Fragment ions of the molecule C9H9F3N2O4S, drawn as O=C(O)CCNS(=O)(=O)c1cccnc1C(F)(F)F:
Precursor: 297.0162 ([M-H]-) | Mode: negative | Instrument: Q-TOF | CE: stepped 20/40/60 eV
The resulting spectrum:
Abundant: 224.9953 [C6H4F3N2O2S-]. Less abundant: 77.9663 [NO2S-] 161.0334 297.0169 [C9H8F3N2O4S-] 146.0225 [C6H3F3N-]. Low abundance: 121.0208.
CCS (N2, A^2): 152.5
